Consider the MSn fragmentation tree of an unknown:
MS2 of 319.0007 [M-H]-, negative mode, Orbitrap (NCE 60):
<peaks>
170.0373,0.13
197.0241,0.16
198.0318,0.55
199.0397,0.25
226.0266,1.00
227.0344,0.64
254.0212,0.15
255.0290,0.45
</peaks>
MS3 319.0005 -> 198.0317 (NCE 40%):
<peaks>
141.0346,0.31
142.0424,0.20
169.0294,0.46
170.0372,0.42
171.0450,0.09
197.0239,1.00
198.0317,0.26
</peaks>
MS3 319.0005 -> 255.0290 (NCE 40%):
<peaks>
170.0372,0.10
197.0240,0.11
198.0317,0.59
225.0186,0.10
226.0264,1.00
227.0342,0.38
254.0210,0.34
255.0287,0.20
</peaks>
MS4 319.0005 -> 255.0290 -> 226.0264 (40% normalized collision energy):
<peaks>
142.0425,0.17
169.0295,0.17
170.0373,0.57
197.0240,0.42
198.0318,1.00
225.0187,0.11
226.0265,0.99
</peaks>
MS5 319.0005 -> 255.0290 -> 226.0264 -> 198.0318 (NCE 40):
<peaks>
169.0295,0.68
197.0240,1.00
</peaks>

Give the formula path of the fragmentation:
C15H8ClO6- -(CHClO)-> C14H7O5- -(CHO)-> C13H6O4- -(CO)-> C12H6O3-
Q: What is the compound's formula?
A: C15H9ClO6
Q: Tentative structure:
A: O=C1c2cc(CO)cc(O)c2C(=O)c2c1cc(O)c(Cl)c2O
